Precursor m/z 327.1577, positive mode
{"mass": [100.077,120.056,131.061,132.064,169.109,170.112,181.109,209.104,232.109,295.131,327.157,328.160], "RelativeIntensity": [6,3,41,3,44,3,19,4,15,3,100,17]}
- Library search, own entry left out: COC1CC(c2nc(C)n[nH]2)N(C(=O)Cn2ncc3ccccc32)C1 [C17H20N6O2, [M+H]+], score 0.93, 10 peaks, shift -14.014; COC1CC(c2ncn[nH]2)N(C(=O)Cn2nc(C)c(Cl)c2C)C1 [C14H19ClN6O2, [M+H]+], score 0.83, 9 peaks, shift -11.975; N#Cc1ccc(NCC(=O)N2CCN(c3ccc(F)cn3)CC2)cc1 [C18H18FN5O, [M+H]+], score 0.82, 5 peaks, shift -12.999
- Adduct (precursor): [M+H]+
- Neutral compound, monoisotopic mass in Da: 326.1491
- What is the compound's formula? C16H18N6O2
- Major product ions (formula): 232.109 C12H14N3O2+; 181.109 C8H13N4O+; 169.109 C7H13N4O+; 131.061 C8H7N2+; 100.077 C5H10NO+
- Any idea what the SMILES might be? COC1CC(c2ncn[nH]2)N(C(=O)Cn2ncc3ccccc32)C1
- Instrument: Bruker timsTOF Pro 2
- Energy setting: 20 eV
